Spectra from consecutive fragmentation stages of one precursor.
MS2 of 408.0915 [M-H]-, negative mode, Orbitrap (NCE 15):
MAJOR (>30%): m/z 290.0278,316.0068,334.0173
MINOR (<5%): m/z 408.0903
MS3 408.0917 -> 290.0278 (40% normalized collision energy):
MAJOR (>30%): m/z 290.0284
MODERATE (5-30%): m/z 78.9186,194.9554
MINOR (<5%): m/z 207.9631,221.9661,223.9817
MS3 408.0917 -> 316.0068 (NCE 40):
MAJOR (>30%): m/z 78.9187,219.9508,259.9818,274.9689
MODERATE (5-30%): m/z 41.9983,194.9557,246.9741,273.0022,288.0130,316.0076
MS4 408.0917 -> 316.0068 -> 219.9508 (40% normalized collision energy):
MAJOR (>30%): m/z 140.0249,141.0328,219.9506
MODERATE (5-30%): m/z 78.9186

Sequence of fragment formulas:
C18H23BrN3O3- -(C5H10O3)-> C13H13BrN3-
C18H23BrN3O3- -(C4H12O2)-> C14H11BrN3O- -(C6H8O)-> C8H3BrN3-
- Determine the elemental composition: C18H24BrN3O3
- Predicted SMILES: CC(C)(C)OC(=O)N1C2CCC(C2)C1C(=O)Nc1ccc(Br)cc1N
